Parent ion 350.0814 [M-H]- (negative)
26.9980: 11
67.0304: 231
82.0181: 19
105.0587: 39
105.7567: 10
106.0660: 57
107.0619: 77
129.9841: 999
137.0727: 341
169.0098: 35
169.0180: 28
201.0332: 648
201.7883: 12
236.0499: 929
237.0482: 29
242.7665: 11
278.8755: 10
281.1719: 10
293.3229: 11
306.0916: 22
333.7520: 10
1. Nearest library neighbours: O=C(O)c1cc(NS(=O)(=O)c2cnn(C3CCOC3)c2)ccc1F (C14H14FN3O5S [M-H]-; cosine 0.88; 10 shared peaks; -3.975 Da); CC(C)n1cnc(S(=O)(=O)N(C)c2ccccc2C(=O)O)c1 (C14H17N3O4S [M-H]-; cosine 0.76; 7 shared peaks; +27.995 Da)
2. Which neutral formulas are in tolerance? C15H17N3O5S (-0.6 ppm), C10H23FNO7PS (-8.6 ppm), C10H14F5N3O5 (+9.4 ppm); 101 CHNOPSFCl formulas within 10 ppm
3. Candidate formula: C15H17N3O5S
4. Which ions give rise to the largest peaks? 236.0499 C10H10N3O2S-, 201.0332 C7H9N2O3S-, 129.9841 C3H2N2O2S-
5. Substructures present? carboxylic acid; aniline nitrogen; sulfonamide; benzene ring; pyrazole
6. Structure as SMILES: Cc1ccc(NS(=O)(=O)c2cnn(C3CCOC3)c2)cc1C(=O)O
7. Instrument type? Bruker timsTOF Pro 2
8. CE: 40 eV
9. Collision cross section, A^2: 178.4
